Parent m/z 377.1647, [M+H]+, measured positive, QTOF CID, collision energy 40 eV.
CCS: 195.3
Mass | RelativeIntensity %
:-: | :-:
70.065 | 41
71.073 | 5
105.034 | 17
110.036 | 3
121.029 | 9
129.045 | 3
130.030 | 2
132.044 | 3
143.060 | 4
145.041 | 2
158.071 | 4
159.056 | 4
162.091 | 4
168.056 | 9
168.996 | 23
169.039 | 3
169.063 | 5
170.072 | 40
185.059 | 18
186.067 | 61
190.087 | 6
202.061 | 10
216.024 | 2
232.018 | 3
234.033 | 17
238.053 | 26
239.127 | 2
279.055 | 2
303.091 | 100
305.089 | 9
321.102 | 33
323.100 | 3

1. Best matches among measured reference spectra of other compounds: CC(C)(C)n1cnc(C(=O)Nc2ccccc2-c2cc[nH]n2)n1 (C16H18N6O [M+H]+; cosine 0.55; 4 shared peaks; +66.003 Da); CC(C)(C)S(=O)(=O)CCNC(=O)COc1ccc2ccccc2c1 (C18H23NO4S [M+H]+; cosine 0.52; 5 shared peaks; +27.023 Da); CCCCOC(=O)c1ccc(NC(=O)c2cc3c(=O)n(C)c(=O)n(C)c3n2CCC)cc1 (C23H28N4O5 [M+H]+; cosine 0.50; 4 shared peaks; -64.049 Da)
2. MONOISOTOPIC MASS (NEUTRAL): 376.1569
3. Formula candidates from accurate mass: C12H23F3N4O6 (+1.2 ppm), C18H24N4O3S (+1.4 ppm), C15H25ClF4N2O2 (+8.9 ppm); 96 CHNOPSFCl formulas within 10 ppm
4. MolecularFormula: C18H24N4O3S
5. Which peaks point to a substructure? 105.034 = benzoyl; 70.065 = pyrrolinium (proline/pyrrolidine immonium)
6. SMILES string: CCC(C)n1nccc1NC(=O)c1cccc(S(=O)(=O)N2CCCC2)c1
